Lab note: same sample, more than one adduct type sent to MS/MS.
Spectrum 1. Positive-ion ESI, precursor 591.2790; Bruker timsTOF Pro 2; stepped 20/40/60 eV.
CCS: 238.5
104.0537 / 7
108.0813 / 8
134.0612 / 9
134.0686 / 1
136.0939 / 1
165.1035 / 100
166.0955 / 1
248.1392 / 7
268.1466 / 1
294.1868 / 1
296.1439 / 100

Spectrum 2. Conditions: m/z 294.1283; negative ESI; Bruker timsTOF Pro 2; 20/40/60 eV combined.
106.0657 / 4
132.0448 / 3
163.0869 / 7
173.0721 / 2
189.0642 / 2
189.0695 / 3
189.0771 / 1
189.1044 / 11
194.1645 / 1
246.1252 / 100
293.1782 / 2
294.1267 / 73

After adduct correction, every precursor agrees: 295.1359 from 591.2790 as [2M+H]+, 295.1356 from 294.1283 as [M-H]-.
FORMULA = C14H21N3O2S
FRAGMENTS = from the [2M+H]+ precursor, 248.1392 C13H18N3O2+, 165.1035 C9H13N2O+, 134.0612 C8H8NO+, 108.0813 C7H10N+, 104.0537 C4H10NS+
SMILES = CNC(=O)c1ccc(NC(=O)C(N)CCSC)c(C)c1
